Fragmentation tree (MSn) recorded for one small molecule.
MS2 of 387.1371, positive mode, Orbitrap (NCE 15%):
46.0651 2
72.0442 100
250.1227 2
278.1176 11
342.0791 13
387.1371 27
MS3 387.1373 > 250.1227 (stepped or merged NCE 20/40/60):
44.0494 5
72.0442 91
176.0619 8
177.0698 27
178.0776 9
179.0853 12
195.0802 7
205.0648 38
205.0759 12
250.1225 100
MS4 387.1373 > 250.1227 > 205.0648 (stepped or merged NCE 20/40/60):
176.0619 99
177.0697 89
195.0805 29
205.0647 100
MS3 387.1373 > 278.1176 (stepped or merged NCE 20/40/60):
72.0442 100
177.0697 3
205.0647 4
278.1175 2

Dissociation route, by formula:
C20H23N2O4S+ -(C3H7NO3S)-> C17H16NO+ -(C2H7N)-> C15H9O+
C20H23N2O4S+ -(C2H7NO2S)-> C18H16NO2+
Question: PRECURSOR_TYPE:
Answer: [M+H]+
Question: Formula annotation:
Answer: C20H22N2O4S
Question: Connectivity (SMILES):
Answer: O=C(C1c2ccccc2-c2ccccc2C(C(=O)N(C)C)S1(=O)=O)N(C)C
